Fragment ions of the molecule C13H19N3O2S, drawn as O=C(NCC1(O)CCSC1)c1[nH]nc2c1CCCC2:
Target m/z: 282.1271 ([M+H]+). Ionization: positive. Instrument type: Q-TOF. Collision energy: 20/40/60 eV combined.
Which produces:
over 30%: m/z 99.0265 [C5H7S+], 149.0716 [C8H9N2O+], 264.1168 [C13H18N3OS+]
5 to 30%: m/z 178.0982 [C9H12N3O+], 282.1272 [C13H20N3O2S+]
up to 5%: m/z 65.0389 [C5H5+], 77.0387, 94.0654, 101.0223, 121.0397 [C6H5N2O+], 166.0979 [C8H12N3O+]
